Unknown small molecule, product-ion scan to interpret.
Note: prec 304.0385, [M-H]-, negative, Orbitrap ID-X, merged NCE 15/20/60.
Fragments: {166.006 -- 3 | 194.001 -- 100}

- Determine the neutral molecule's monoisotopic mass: 305.0455
- Which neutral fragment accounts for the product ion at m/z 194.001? C6H6O2
- Empirical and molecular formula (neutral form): C15H12ClNO4
- From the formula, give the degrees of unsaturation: 10
- Top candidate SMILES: Cc1ccc(Cl)c2c1NC(=O)C2(O)CC(=O)c1ccco1
